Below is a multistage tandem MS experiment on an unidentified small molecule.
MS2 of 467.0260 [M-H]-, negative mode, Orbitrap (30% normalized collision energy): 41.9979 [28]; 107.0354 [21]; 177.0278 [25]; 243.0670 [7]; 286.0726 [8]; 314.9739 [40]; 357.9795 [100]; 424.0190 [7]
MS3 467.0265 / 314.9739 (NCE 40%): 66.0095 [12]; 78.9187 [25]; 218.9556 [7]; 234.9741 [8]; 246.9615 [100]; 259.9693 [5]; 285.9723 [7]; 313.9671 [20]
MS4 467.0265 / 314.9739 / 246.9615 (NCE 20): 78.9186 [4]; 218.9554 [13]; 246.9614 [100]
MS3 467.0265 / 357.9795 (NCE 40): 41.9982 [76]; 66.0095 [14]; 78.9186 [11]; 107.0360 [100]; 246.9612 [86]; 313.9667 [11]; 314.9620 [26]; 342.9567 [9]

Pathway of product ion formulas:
C20H13BrFN6O2-, minus C7H6F gives C13H7BrN6O2-
Elemental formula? C20H14BrFN6O2
Any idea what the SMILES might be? Cn1c(=O)[nH]c(=O)c2c1n1c(-c3ccc(Br)cc3)nnc1n2Cc1ccc(F)cc1
